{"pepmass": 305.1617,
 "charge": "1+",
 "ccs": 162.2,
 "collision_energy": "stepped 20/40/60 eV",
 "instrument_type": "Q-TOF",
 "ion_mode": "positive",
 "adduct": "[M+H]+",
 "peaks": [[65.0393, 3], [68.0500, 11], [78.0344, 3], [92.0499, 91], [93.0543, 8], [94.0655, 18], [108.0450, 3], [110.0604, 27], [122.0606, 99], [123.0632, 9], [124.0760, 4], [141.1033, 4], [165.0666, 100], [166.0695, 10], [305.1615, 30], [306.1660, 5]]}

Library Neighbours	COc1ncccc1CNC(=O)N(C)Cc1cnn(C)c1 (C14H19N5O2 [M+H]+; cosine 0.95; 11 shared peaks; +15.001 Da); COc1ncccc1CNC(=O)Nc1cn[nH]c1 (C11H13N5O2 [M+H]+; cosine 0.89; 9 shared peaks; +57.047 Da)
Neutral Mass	304.1535
Candidate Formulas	C12H21FN4O4 (-0.9 ppm), C15H20N4O3 (+2.9 ppm), C9H22F2N4O5 (-4.6 ppm), C11H24F3N2O2P (+5.5 ppm), C12H21F5N2O (-9.8 ppm); 21 CHNOPSFCl formulas within 10 ppm
Formula	C15H20N4O3
Smiles	N(Cc1cccnc1OC)C(=O)N(C)Cc1c(C)noc1C
